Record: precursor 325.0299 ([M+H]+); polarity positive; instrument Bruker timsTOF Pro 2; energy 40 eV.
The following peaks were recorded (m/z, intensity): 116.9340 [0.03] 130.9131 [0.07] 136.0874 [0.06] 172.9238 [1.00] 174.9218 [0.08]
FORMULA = C12H13BrN4O2
SMILES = O=C(c1ccoc1Br)N1CCCCC1c1nc[nH]n1
